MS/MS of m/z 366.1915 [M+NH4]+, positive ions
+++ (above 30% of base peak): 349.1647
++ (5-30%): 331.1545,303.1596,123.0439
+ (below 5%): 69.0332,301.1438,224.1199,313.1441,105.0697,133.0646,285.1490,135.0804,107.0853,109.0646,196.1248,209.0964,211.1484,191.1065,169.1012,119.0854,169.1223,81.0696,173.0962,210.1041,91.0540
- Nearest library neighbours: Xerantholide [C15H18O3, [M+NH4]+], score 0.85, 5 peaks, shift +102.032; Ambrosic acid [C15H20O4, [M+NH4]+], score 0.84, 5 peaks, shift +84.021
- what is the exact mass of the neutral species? 348.1573
- Identify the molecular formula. C19H24O6
- Any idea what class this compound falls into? Steroids and steroid derivatives / Steroid lactones
- To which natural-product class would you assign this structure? Terpenoids > Triterpenoids
- Elucidated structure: CC1=CC(=O)C(O)C2(C)C1CC(=O)C1(C)C3C(=O)OC(C3C)C(O)C12
- Proper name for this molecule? Eurycomalactone
- Predominant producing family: Simaroubaceae
- Which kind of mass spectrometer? Orbitrap ID-X
- Collision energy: stepped or merged NCE 15/20/60
